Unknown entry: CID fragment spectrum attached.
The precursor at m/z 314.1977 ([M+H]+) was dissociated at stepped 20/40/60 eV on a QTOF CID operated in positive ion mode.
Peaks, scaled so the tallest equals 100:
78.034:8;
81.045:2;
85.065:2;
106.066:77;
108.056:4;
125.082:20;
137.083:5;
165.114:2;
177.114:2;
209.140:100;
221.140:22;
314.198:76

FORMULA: C17H23N5O
GROUPS: aniline nitrogen; pyridine; pyrimidine
SMILES: CN(CCc1ccccn1)c1nccc(NC2CCCOC2)n1
NAME: N2-methyl-N4-(oxan-3-yl)-N2-[2-(pyridin-2-yl)ethyl]pyrimidine-2,4-diamine
